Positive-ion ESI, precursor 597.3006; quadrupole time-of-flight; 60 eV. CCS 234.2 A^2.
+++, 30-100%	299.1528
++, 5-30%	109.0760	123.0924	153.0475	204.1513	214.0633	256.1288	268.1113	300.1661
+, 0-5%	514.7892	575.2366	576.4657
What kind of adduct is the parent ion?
[2M+H]+
Suggest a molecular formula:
C13H22N4O2S
Report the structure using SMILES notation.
CNCC1CCCN1S(=O)(=O)c1cn2c(n1)CCCC2
